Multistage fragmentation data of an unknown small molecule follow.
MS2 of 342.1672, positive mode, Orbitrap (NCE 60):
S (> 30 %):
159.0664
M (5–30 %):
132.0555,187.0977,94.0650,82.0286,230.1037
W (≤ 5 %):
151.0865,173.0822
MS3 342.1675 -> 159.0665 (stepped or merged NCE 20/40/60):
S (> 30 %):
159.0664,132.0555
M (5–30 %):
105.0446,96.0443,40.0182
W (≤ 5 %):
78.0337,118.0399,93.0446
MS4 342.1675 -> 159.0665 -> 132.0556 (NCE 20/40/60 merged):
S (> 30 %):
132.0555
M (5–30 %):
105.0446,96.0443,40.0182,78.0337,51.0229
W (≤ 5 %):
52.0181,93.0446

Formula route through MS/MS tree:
C16H20N7O2+ -(C8H13N3O2)-> C8H7N4+ -(CHN)-> C7H6N3+
State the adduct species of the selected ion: [M+H]+. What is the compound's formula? C16H19N7O2. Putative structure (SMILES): Cn1c(N2CCC(Nc3ncnn4cccc34)C2)cc(=O)n(C)c1=O.
